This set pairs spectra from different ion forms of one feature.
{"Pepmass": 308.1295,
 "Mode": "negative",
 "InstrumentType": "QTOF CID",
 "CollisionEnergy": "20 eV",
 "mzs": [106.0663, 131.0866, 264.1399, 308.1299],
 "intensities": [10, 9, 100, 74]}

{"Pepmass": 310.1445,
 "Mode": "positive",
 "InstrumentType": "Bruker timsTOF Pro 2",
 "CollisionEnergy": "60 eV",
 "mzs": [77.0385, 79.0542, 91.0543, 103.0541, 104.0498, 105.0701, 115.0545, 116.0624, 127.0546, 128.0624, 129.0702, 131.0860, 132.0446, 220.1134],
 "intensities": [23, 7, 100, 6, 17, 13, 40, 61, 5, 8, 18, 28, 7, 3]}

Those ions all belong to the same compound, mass 309.1368 from 308.1295 as [M-H]-, 309.1372 from 310.1445 as [M+H]+.
1. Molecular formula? C19H19NO3
2. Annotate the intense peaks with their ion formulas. from the [M+H]+ precursor, 131.0860 C10H11+; 116.0624 C9H8+; 115.0545 C9H7+; 91.0543 C7H7+; 77.0385 C6H5+
3. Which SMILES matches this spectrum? Cc1cccc(C2(C(=O)Nc3ccc(C)c(C(=O)O)c3)CC2)c1
